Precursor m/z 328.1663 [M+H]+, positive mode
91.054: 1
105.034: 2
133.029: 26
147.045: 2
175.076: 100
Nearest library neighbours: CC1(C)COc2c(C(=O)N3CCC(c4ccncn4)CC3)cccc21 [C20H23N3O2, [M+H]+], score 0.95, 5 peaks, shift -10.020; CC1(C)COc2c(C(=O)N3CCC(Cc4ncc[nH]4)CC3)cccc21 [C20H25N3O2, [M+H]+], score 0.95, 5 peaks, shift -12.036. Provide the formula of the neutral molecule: C18H21N3O3. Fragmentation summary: 175.076 C11H11O2+; 133.029 C8H5O2+. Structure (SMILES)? CC1(C)COc2c(C(=O)NC3CC(O)C3n3cccn3)cccc21. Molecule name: N-[(1S,2R,3R)-3-hydroxy-2-(1H-pyrazol-1-yl)cyclobutyl]-3,3-dimethyl-2,3-dihydro-1-benzofuran-7-carboxamide. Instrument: Bruker timsTOF Pro 2. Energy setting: 40 eV. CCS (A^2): 178.5.
